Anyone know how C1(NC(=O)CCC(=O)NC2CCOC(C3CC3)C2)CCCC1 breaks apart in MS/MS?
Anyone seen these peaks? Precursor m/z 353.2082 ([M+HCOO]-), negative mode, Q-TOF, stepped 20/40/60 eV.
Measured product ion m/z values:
weak [below 5%]: 194.118
medium [5-30%]: 138.093 166.088 222.113
strong [above 30% of base peak]: 307.203
Collision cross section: 189.3
